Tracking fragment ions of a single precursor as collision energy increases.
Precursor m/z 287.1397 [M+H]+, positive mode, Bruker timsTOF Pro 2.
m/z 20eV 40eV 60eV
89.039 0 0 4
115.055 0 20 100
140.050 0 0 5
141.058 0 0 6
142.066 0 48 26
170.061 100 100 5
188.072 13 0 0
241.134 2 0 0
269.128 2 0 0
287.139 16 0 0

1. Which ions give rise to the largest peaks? 170.061 C11H8NO+, 142.066 C10H8N+
2. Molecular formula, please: C16H18N2O3
3. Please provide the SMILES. CCCN(CC(=O)O)C(=O)c1cccc2ccc(C)nc12
4. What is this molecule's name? 2-[1-(2-methylquinolin-8-yl)-N-propylformamido]acetic acid
